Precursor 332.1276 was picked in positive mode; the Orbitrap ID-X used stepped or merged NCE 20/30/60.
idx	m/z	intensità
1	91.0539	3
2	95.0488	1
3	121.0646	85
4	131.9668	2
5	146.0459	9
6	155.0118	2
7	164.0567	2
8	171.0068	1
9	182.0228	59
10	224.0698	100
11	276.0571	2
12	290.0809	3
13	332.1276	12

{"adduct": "[M+H]+", "formula": "C16H18ClN5O", "groups": "methoxy, aniline nitrogen, benzene ring, imidazole, pyrimidine, aryl chloride", "smiles": "COc1ccc(CNc2nc(Cl)nc3c2ncn3C(C)C)cc1"}
